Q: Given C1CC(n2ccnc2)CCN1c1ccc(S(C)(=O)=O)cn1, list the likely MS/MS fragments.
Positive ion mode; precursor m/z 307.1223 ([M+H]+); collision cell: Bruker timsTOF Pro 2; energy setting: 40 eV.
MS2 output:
DOMINANT | 185.038 [C7H9N2O2S+]
INTERMEDIATE | 211.054 [C9H11N2O2S+] 239.085 [C11H15N2O2S+] 160.100 [C10H12N2+] 106.053 [C6H6N2+]
MINOR | 132.068 [C8H8N2+]
